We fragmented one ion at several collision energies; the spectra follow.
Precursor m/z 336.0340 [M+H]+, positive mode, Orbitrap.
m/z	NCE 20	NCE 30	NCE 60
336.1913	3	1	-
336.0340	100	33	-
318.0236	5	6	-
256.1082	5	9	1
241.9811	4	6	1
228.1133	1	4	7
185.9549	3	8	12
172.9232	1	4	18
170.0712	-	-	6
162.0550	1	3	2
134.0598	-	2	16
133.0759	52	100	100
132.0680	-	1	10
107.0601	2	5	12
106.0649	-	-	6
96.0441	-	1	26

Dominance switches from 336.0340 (C14H15BrN3O2+) to 133.0759 (C8H9N2+) across the collision energy range.
FORMULA: C14H14BrN3O2
SMILES: CN(C(=O)c1ccc(Br)o1)C1CN(c2ccccn2)C1
